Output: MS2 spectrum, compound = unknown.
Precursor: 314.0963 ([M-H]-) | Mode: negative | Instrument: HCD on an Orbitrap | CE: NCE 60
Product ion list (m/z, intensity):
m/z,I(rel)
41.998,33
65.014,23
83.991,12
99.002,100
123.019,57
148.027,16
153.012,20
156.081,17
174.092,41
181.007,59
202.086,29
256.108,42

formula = C16H17N3O2S
smiles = Cc1ccc(N2CC(C(=O)Nc3nccs3)CC2=O)c(C)c1
